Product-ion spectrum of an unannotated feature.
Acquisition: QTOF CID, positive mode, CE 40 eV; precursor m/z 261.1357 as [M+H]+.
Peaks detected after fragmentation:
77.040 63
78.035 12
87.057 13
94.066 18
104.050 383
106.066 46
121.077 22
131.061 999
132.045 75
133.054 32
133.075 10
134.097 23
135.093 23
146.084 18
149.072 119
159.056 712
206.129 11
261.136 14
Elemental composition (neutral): C13H16N4O2. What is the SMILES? Cc1c(C(=O)N(C)CCC(N)=O)ccc2cncn12.
